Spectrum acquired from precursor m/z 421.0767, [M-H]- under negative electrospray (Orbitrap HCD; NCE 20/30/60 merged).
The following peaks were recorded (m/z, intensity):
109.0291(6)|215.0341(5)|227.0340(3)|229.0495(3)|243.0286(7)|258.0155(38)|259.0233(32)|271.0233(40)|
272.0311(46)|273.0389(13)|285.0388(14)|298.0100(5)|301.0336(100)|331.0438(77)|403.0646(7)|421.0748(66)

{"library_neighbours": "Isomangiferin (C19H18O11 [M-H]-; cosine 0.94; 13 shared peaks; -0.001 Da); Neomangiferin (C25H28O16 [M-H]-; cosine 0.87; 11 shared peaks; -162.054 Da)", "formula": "C19H18O11", "fragments": "331.0438 C16H11O8-; 301.0336 C15H9O7-; 272.0311 C14H8O6-; 271.0233 C14H7O6-; 258.0155 C13H6O6-", "class": "Organoheterocyclic compounds > Benzopyrans > 1-benzopyrans", "np_class": "Shikimates and Phenylpropanoids / Xanthones", "smiles": "O=c1c2cc(O)c(O)cc2oc2cc(O)c(C3OC(CO)C(O)C(O)C3O)c(O)c12", "name": "Mangiferin", "reported_from": "Mangifera indica, Salacia reticulata, Hypericum sampsonii, Hypericum perforatum and others"}
